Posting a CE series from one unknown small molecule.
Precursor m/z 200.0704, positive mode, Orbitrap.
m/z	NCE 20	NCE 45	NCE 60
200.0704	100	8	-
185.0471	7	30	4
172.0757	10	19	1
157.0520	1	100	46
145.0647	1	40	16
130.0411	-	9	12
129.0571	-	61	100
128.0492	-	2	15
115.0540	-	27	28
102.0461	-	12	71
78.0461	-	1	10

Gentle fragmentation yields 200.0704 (C12H10NO2+) as the main ion, while stronger fragmentation makes 129.0571 (C9H7N+) the main ion.
- What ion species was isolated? [M+H-H2O]+
- Major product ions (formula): 185.0471 C11H7NO2+; 172.0757 C11H10NO+; 157.0520 C10H7NO+; 129.0571 C9H7N+; 128.0492 C9H6N+
- Best-fit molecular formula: C12H11NO3
- Annotation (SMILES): COc1cccc(-c2c[nH]cc2C(=O)O)c1
- Proper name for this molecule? 4-(3-methoxyphenyl)-1H-pyrrole-3-carboxylic acid
